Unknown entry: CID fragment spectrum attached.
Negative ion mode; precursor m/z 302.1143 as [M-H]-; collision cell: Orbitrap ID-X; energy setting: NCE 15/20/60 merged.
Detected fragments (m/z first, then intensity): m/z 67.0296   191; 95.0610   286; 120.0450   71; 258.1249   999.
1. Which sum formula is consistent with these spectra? C15H17N3O4
2. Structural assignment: CCn1cc(C(=O)NC(C(=O)O)c2ccc(OC)cc2)cn1
